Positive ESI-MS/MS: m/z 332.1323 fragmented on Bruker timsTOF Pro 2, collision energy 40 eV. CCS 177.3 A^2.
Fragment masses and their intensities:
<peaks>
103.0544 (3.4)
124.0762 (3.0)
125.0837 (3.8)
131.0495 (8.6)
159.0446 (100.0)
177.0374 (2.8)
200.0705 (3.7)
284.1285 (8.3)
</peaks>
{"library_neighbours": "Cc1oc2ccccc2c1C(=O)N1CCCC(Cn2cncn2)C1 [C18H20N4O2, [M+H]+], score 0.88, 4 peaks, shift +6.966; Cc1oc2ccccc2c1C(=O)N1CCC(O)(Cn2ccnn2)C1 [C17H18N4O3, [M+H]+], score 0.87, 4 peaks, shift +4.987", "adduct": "[M+H]+", "formula": "C18H21NO3S", "groups": "amide, thioether, benzene ring, morpholine, furan", "smiles": "C1CC2OCCN(C(=O)c3oc4ccccc4c3CSC)C2C1"}
